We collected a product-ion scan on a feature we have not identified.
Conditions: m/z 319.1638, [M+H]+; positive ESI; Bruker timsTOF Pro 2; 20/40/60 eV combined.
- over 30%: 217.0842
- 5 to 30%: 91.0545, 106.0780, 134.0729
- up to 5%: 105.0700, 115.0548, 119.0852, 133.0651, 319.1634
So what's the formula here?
C15H21F3N2O2
Structure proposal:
Cc1cc(CN(C)C(C)C(N)=O)cc(C)c1OCC(F)(F)F
